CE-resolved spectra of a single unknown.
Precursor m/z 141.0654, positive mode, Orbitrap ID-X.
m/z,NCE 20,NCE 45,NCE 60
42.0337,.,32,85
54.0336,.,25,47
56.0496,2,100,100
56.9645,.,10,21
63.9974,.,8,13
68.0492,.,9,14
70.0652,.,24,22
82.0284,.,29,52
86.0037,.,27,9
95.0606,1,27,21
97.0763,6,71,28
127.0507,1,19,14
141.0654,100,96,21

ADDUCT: [M+H]+
FORMULA: C6H8N2O2
SMILES: Cc1ncn(C)c1C(=O)O
